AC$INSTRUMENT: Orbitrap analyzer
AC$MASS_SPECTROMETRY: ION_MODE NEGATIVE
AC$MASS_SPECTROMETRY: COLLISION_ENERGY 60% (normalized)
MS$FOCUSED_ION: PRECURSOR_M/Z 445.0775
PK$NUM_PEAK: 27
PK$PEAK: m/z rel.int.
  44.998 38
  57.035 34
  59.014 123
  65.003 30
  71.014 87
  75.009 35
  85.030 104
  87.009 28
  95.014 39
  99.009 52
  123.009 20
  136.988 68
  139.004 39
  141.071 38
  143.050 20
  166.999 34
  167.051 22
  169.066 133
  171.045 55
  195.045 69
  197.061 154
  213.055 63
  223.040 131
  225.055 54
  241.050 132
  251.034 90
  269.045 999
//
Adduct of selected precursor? [M-H]-. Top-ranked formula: C21H18O11. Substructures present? carboxylic acid, phenol, alcohol, glycoside, benzene ring. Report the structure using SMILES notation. O=C(O)C1OC(Oc2cc3oc(-c4ccccc4)cc(=O)c3c(O)c2O)C(O)C(O)C1O. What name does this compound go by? Baicalin. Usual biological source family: Lamiaceae.
